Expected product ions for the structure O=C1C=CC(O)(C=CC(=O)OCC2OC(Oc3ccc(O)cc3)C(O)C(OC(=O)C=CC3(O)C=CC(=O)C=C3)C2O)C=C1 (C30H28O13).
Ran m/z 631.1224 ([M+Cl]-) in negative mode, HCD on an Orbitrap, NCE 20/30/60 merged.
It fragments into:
major (over 30%): 108.0215 [C6H4O2-], 109.0294 [C6H5O2-], 161.0244 [C9H5O3-], 179.0348 [C9H7O4-]
moderate (5 to 30%): 68.9980 [C3HO2-], 87.0087 [C3H3O3-], 117.0345 [C8H5O-], 135.0452 [C8H7O2-], 323.0751, 375.0697, 415.1008, 485.1063
